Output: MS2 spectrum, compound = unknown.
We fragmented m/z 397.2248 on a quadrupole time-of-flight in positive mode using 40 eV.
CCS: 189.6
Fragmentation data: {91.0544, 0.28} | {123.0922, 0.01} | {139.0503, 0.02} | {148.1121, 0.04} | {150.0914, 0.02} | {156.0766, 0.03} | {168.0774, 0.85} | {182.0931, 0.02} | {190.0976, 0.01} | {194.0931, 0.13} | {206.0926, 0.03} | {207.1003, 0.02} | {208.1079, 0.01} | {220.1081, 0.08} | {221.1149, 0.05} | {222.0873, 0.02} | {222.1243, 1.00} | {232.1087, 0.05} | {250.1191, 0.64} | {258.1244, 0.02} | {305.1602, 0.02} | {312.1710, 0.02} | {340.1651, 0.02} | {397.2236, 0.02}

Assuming [M+H]+, subtracting the adduct gives 397.2248 - 1.0073 = 396.2175 Da for the neutral.
Candidates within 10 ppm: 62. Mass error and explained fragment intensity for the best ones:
C20H33N2O4P -0.7 ppm, 100%
C21H33ClN2O3 -1.1 ppm, 100%
C15H28N10OS +1.8 ppm, 100%
C22H28N4O3 +3.5 ppm, 100%
Fragment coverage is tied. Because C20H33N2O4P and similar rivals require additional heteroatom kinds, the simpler C22H28N4O3 is chosen (+3.5 ppm; RDBE 11).
Interpreting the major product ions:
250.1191 C12H16N3O3+, loss of C10H13N
232.1087 C12H14N3O2+, loss of C10H15NO
222.1243 C11H16N3O2+, loss of C11H13NO
220.1081 C11H14N3O2+, loss of C11H15NO
206.0926 C10H12N3O2+, loss of C12H17NO
194.0931 C9H12N3O2+, loss of C13H17NO
168.0774 C7H10N3O2+, loss of C15H19NO
148.1121 C10H14N+, loss of C12H15N3O3
91.0544 C7H7+, loss of C15H22N4O3; benzyl/tropylium
Fragments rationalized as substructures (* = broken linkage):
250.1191 *C(=O)C1CCN(c2nc(OC)cc(OC)n2)CC1
222.1243 *C1CCN(c2nc(OC)cc(OC)n2)CC1
220.1081 *C1CCN(c2nc(OC)cc(OC)n2)CC1
148.1121 *N(Cc1ccccc1)C1CC1
Conclusion: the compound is COc1cc(OC)nc(N2CCC(C(=O)N(Cc3ccccc3)C3CC3)CC2)n1, formula C22H28N4O3.
